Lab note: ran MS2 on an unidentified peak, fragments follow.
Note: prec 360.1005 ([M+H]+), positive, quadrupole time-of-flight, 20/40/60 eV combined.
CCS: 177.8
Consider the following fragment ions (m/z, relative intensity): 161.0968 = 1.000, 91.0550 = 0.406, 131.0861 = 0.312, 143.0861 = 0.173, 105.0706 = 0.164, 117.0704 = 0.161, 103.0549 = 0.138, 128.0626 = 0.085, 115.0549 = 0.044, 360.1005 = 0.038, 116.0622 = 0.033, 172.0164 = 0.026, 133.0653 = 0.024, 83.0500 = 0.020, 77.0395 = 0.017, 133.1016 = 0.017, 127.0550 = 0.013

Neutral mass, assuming [M+H]+: 360.1005 - 1.0073 = 359.0932 Da.
Mass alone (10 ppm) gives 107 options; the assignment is C19H18ClNO4, error +2.2 ppm, RDBE 11.
Explained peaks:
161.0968 C11H13O+, loss of C8H6ClNO3
143.0861 C11H11+, loss of C8H8ClNO4
131.0861 C10H11+, loss of C9H8ClNO4
128.0626 C10H8+, loss of C9H11ClNO4
117.0704 C9H9+, loss of C10H10ClNO4
115.0549 C9H7+, loss of C10H12ClNO4
105.0706 C8H9+, loss of C11H10ClNO4
103.0549 C8H7+, loss of C11H12ClNO4
91.0550 C7H7+, loss of C12H12ClNO4
Fragment-to-structure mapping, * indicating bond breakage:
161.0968 *C1(c2ccccc2)CCOCC1
Best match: O=C(Nc1cc2c(cc1Cl)OCO2)C1(c2ccccc2)CCOCC1 [C19H18ClNO4]
